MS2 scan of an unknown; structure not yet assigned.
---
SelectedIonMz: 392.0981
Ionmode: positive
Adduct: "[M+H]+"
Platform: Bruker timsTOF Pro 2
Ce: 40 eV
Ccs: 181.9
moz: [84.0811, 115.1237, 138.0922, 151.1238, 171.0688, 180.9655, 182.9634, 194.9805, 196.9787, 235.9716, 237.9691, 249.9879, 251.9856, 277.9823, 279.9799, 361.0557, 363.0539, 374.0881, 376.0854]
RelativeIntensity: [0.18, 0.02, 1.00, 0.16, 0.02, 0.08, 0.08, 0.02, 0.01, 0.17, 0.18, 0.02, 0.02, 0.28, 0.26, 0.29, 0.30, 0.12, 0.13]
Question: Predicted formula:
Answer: C18H22BrN3O2
Question: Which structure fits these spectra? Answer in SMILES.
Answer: CNCC1CCCN1C(=O)CCc1ncc(-c2ccccc2Br)o1
Question: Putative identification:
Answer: 3-[5-(2-bromophenyl)-1,3-oxazol-2-yl]-1-{2-[(methylamino)methyl]pyrrolidin-1-yl}propan-1-one
